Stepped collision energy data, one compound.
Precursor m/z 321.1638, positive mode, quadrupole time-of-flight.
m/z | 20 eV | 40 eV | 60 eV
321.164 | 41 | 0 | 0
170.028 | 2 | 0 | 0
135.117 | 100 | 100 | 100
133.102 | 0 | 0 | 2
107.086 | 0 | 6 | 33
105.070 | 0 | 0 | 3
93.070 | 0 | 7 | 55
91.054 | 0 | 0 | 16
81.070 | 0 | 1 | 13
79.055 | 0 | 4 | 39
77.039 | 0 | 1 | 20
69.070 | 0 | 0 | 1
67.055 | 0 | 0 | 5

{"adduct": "[M+H]+", "fragments": "135.117 C10H15+; 107.086 C8H11+; 93.070 C7H9+; 81.070 C6H9+; 79.055 C6H7+", "formula": "C17H24N2O2S", "smiles": "Cc1cc(CSCC(=O)NC23CC4CC(CC(C4)C2)C3)no1"}
